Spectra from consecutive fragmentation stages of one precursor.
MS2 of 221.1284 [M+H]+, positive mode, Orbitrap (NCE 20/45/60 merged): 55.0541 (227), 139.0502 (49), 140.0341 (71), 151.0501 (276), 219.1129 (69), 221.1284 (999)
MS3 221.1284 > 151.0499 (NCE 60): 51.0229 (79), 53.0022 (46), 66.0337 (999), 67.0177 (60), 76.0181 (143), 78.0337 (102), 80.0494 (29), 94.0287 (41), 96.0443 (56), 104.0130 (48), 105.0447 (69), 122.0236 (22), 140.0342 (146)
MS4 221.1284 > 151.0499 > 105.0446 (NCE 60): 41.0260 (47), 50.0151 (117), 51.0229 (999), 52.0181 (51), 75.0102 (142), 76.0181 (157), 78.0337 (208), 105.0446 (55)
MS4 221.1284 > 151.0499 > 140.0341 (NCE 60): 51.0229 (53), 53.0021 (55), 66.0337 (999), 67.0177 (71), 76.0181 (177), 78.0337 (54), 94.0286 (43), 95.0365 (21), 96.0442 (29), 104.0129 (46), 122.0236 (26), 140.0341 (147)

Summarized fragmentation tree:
C12H17N2O2+ -(C5H10)-> C7H7N2O2+ -(CH2O2)-> C6H5N2+
Formula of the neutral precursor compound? C12H16N2O2. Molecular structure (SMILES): OC(=O)c1ccnc(N2CCCC(C)C2)c1.
